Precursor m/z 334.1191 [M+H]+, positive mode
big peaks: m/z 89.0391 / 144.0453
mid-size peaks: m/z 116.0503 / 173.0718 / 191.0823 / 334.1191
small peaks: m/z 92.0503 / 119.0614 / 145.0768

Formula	C19H15N3O3
Fragments	191.0823 C10H11N2O2+, 144.0453 C9H6NO+, 116.0503 C8H6N+
Smiles	Cc1cccn2c(=O)cc(COC(=O)c3cc4ccccc4[nH]3)nc12
Instrument	Bruker timsTOF Pro 2
Collision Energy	20/40/60 eV combined
Ccs	179.9
